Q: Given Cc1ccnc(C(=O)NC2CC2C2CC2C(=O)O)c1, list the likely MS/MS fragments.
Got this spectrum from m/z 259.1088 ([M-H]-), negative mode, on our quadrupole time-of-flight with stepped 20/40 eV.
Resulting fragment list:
small: 92.050,135.081,161.070. medium: 135.055,241.098,259.109. large: 187.088,215.119.
CCS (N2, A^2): 160.6
